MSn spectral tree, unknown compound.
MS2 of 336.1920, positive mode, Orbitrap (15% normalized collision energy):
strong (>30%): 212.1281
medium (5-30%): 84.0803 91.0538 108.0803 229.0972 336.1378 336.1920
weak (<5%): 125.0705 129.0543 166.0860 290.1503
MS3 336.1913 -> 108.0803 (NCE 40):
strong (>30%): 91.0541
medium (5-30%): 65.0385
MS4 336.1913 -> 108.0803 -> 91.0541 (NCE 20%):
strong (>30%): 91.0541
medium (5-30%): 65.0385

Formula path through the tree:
C17H26N3O4+ -(C10H16N2O4)-> C7H10N+ -(H3N)-> C7H7+
Which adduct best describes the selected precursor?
[M+H]+
Elemental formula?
C17H25N3O4
Proposed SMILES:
CCOC(=O)CCC(=O)N1CCCC(Oc2nc(C)cc(C)n2)C1
